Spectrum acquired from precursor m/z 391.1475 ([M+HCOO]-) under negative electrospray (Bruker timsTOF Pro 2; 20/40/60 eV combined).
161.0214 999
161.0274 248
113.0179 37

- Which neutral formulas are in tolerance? C16H21F3N2O3 (-3.3 ppm), C8H24Cl2N10O (-5.4 ppm), C11H19FN8O4 (-5.9 ppm), C11H25ClF2N6S (-7.2 ppm); 64 CHNOPSFCl formulas within 10 ppm
- Which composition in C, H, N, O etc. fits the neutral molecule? C16H21F3N2O3
- What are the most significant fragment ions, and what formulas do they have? 161.0214 C7H4F3O-
- Groups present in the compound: alcohol; urea; benzene ring; pyrrolidine; trifluoromethyl
- Translate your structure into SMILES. CC(O)C1CCN(C(=O)NCCOc2cccc(C(F)(F)F)c2)C1
